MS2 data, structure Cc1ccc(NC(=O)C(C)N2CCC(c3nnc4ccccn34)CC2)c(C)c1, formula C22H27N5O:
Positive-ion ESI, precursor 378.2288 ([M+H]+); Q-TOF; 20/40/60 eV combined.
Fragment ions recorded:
229.1460	999,
110.0971	633,
378.2296	565,
186.1036	107,
172.0878	84,
160.0880	28,
108.0812	22,
82.0654	21
Collision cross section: 197.4
